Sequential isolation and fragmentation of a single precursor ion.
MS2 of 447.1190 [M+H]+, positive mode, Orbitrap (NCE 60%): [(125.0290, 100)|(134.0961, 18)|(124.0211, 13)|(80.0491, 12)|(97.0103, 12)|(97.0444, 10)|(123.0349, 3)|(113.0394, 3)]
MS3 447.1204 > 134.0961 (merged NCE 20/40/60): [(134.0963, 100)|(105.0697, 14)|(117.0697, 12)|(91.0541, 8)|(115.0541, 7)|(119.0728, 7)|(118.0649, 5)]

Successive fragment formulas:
C22H24FN2O3S2+ -(C13H12FNO3S2)-> C9H12N+
Formula	C22H23FN2O3S2
Smiles	COc1ccc(F)cc1S(=O)(=O)NCC(c1cccs1)N1CCc2ccccc2C1
